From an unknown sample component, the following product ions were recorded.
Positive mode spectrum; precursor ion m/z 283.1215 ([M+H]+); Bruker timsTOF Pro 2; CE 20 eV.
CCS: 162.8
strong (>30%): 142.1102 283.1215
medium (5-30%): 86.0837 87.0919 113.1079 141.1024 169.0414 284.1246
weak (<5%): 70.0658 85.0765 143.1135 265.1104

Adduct [M+H]+ -> M = 283.1215 - 1.0073 = 282.1142 Da
Accurate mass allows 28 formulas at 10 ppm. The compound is C14H19ClN2O2 (+2.5 ppm, 6 rings plus double bonds).
Consistent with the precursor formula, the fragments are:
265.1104 C14H18ClN2O+, loss of water (H2O)
169.0414 C9H10ClO+, loss of C5H10N2O
142.1102 C7H14N2O+, loss of C7H6ClO
141.1024 C7H13N2O+, loss of C7H7ClO
113.1079 C6H13N2+, loss of C8H7ClO2
87.0919 C4H11N2+, loss of C10H9ClO2
86.0837 C4H10N2+, loss of C10H10ClO2
Record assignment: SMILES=c1c(C)ccc(Cl)c1OC(C)C(=O)N1CCC(N)C1; formula=C14H19ClN2O2
Isomers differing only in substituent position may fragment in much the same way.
